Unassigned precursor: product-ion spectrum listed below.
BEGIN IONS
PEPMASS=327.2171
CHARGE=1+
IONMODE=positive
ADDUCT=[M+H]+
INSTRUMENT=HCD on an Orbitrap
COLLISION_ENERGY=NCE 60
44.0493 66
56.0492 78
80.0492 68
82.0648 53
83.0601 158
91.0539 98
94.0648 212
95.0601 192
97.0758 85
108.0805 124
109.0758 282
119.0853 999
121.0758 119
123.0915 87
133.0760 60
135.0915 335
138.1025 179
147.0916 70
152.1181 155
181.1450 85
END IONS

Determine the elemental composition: C19H26N4O
Identify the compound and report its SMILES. Cn1cncc1C1CNCC1CNC(=O)Cc1cccc(CC)c1
